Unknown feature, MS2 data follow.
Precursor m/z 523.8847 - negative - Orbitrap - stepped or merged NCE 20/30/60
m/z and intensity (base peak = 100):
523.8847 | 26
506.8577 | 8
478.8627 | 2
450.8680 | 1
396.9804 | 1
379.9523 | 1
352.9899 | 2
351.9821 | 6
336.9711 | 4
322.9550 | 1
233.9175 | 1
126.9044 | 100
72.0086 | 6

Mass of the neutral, [M-H]- basis: 523.8847 + 1.0073 = 524.8920 Da
Allowing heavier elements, C15H13I2NO4 fits at -2.7 ppm (RDBE 9).
The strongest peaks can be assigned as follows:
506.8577 C15H9I2O4-, loss of ammonia (H3N)
351.9821 C14H11INO2-, loss of CHIO2
336.9711 C14H10IO2-, loss of CH2INO2
126.9044 I-, loss of C15H12INO4; iodide
72.0086 C2H2NO2-, loss of C13H10I2O2
Which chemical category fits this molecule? Carboxylic acids and derivatives / Amino acids, peptides, and analogues
In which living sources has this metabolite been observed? Homo sapiens
The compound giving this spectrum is 3,3'-Diiodo-L-thyronine, C15H13I2NO4, SMILES NC(Cc1ccc(Oc2ccc(O)c(I)c2)c(I)c1)C(=O)O.
